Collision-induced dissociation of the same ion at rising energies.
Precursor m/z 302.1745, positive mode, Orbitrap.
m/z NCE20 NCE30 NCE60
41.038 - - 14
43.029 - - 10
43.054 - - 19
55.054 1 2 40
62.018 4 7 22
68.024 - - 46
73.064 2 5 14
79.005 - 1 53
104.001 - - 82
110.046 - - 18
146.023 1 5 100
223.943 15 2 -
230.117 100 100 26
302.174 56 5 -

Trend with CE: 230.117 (C9H17ClN5+) dominant early, 146.023 (C3H5ClN5+) dominant late.
adduct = [M+H]+
formula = C13H24ClN5O
smiles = CCCCCCNc1nc(Cl)nc(NC(C)(C)CO)n1
